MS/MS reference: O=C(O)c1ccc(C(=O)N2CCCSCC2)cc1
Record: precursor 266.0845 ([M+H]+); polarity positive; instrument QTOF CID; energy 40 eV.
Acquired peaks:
65.039 (6) (C5H5+)
93.034 (7) (C6H5O+)
103.018 (3) (C7H3O+)
121.029 (50) (C7H5O2+)
149.025 (100) (C8H5O3+)
Ion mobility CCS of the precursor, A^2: 161.4
